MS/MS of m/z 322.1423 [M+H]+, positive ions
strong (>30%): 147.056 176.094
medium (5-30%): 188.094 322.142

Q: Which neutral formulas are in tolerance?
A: C15H19F4NO2 (-0.5 ppm), C10H17F2N7O3 (-3.3 ppm), C16H15N7O (+3.8 ppm), C8H16F5N7O (+4.3 ppm), C13H25ClN3O2P (-7.1 ppm); 39 CHNOPSFCl formulas within 10 ppm
Q: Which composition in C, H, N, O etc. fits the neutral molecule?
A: C16H15N7O
Q: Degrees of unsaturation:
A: 13
Q: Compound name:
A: 5-{[(9-cyclopropyl-9H-purin-6-yl)amino]methyl}-2,3-dihydro-1H-1,3-benzodiazol-2-one
Q: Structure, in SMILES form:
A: O=c1[nH]c2ccc(CNc3ncnc4c3ncn4C3CC3)cc2[nH]1
Q: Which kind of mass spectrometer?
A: Bruker timsTOF Pro 2
Q: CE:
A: 20 eV
